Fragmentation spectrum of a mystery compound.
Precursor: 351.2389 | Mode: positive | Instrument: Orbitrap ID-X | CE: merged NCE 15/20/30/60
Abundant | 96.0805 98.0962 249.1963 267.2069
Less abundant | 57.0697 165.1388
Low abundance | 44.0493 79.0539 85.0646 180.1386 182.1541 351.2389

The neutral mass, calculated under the [M+H]+ assumption, is 351.2389 - 1.0073 = 350.2316 Da.
10 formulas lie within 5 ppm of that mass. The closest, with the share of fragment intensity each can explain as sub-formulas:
C18H30N4O3 -0.5 ppm, 100%
C13H31ClN8O +2.0 ppm, 77%
C11H30N10OS -2.4 ppm, 54%
C12H31N8O2P +2.5 ppm, 100%
C11H27FN10O2 +3.9 ppm, 100%
Tied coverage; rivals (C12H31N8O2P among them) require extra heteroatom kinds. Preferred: C18H30N4O3, -0.5 ppm, RDBE 6.
Assigned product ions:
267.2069 C15H27N2O2+, loss of C3H4N2O
249.1963 C15H25N2O+, loss of C3H6N2O2
165.1388 C10H17N2+, loss of C8H14N2O3
98.0962 C6H12N+, loss of C12H19N3O3
96.0805 C6H10N+, loss of C12H21N3O3
57.0697 C4H9+, loss of C14H22N4O3; butyl cation
Fragments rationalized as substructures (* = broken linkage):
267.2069 *C1CC(O)CN1CC1CCN(C(=O)CC(C)C)CC1
249.1963 *C1CC(*)N(CC2CCN(C(=O)CC(C)C)CC2)C1
98.0962 *CC1CCN(*)CC1
96.0805 *CC1CCN(*)CC1
Answer: C18H30N4O3, Cc1noc(C2CC(O)CN2CC2CCN(C(=O)CC(C)C)CC2)n1
